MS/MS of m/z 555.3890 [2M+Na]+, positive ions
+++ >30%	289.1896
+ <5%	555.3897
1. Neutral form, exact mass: 266.1994
2. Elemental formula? C15H26N2O2
3. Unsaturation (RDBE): 4
4. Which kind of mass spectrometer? Bruker timsTOF Pro 2
5. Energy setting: 20/40/60 eV combined
6. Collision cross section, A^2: 244.3
